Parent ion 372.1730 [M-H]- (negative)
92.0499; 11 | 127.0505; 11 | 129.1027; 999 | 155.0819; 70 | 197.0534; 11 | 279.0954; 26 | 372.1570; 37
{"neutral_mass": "373.1802", "candidate_formulas": "C20H24FN3O3 (+0.3 ppm), C13H30ClFN5O2P (-1.9 ppm), C10H25F2N9O2S (-4.6 ppm), C19H29ClFNO3 (-4.6 ppm); 35 CHNOPSFCl formulas within 5 ppm", "formula": "C20H24FN3O3", "groups": "amide, urea, benzene ring, aryl fluoride", "smiles": "CCCNC(=O)C(C)NC(=O)NCc1cccc(Oc2ccccc2F)c1", "instrument": "Orbitrap ID-X", "collision_energy": "NCE 20"}
